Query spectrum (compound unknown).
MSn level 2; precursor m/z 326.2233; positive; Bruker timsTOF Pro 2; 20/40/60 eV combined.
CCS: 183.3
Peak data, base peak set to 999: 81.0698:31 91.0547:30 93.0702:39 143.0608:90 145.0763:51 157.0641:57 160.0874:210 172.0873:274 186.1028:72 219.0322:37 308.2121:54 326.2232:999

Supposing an [M+H]+ ion, M works out to 326.2233 - 1.0073 = 325.2160 Da.
Even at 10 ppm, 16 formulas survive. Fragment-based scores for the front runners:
C20H27N3O +1.9 ppm, 96%
C10H25F2N9O +3.1 ppm, 23%
C13H24FN9 +6.6 ppm, 38%
Anyone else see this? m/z 308.2121 fits C20H26N3+ from C20H27N3O but nothing from C13H24FN9.
Fragment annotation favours C20H27N3O, with a +1.9 ppm error and RDBE of 9.
Can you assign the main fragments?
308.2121 C20H26N3+, loss of water (H2O)
186.1028 C11H12N3+, loss of C9H16O
172.0873 C10H10N3+, loss of C10H18O
160.0874 C9H10N3+, loss of C11H18O
145.0763 C9H9N2+, loss of C11H19NO
143.0608 C9H7N2+, loss of C11H21NO
93.0702 C7H9+, loss of C13H19N3O
Fragment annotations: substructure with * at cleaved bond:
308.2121 *C1CCC(C)CC1C1CCCN1c1ncnc2ccc(C)cc12
186.1028 *CCN(*)c1ncnc2ccc(C)cc12
172.0873 *CN(*)c1ncnc2ccc(C)cc12
160.0874 *N(*)c1ncnc2ccc(C)cc12
The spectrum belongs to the C20H27N3O compound Cc1ccc2ncnc(N3CCCC3C3CC(C)CCC3O)c2c1.
